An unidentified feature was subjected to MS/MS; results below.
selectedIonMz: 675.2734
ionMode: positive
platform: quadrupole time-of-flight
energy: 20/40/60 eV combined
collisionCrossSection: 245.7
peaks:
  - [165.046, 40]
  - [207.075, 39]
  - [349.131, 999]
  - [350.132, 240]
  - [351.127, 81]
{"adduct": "[2M+Na]+", "neutral_mass": "326.1413", "precursor_ion": "C28H44N8NaO6S2+", "fragments": "349.131 C14H22N4NaO3S+; 165.046 C6H10N2NaS+", "formula": "C14H22N4O3S", "rdbe": "6", "groups": "methoxy; urea; carbamate; piperidine; thiazole", "smiles": "CCc1nc(CNC(=O)NC2CCCN(C(=O)OC)C2)cs1", "name": "methyl 3-({[(2-ethyl-1,3-thiazol-4-yl)methyl]carbamoyl}amino)piperidine-1-carboxylate"}
